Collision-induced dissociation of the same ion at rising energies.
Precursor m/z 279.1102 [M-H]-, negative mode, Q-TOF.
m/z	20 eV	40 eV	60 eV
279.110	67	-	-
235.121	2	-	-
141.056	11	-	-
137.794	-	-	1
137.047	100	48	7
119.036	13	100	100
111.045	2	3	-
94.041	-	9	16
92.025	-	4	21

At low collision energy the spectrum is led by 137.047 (C5H5N4O-); at high energy, 119.036 (C5H3N4-) takes over.
{"fragments": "141.056 C7H9O3-; 137.047 C5H5N4O-; 119.036 C5H3N4-; 94.041 C4H4N3-; 92.025 C4H2N3-", "formula": "C12H16N4O4", "smiles": "Nc1nccnc1C(=O)NC1(CC(=O)O)CCOCC1"}
